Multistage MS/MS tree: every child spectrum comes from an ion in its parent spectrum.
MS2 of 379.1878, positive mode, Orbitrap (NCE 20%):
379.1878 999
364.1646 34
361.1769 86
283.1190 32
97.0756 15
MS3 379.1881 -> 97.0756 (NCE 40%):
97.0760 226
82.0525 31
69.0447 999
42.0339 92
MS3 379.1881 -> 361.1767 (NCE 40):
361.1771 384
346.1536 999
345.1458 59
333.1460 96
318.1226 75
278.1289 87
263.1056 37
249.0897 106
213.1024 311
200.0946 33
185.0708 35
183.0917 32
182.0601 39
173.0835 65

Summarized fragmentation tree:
C20H23N6O2+ -(C15H14N4O2)-> C5H9N2+
C20H23N6O2+ -(H2O)-> C20H21N6O+
ADDUCT: [M+H]+
FORMULA: C20H22N6O2
SMILES: CCn1nccc1C(=O)Nc1cc(-c2cc3c(OC)cccc3n2CC)[nH]n1
NAME: 1-ethyl-N-[3-(1-ethyl-4-methoxy-1H-indol-2-yl)-1H-pyrazol-5-yl]-1H-pyrazole-5-carboxamide
